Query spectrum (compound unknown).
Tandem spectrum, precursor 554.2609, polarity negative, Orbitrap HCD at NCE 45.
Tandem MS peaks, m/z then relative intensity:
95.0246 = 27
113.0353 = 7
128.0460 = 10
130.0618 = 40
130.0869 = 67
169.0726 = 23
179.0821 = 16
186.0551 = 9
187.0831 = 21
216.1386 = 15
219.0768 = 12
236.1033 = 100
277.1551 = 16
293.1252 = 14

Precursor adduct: [M-H]-. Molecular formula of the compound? C28H37N5O7. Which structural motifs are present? carboxylic acid; amide; phenol; primary amine; benzene ring. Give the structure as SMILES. CC(C)CC(NC(=O)C(Cc1ccccc1)NC(=O)CNC(=O)CNC(=O)C(N)Cc1ccc(O)cc1)C(=O)O. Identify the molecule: Leu-enkephalin.
